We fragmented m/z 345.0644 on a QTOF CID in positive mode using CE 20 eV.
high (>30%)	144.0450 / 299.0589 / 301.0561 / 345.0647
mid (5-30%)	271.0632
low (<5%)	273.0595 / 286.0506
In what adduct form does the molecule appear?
[M+H]+
So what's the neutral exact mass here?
344.0564
Which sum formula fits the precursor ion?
C17H14ClN2O4+
Formula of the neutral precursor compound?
C17H13ClN2O4
Note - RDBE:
12
Tentative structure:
N#CCc1ccc(C(=O)Nc2ccc(OCC(=O)O)c(Cl)c2)cc1
Best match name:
2-{2-chloro-4-[4-(cyanomethyl)benzamido]phenoxy}acetic acid
